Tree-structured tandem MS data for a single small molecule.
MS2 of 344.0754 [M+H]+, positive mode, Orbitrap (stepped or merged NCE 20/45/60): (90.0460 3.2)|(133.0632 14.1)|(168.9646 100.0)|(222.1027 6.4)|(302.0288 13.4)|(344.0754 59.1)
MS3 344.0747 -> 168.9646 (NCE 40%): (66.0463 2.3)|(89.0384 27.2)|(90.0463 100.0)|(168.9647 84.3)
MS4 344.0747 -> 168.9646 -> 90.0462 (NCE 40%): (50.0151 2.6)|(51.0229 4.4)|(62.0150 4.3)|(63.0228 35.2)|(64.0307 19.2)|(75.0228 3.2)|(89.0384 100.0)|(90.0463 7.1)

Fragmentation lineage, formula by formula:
C17H19BrN3+ -(C10H13N3)-> C7H6Br+ -(Br)-> C7H6+
FORMULA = C17H18BrN3
NAME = N-[(4-BROMOPHENYL)METHYL]-1-(PROPAN-2-YL)-1H-1,3-BENZODIAZOL-2-AMINE
SMILES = c1cc(CNc2nc3ccccc3n2C(C)C)ccc1Br
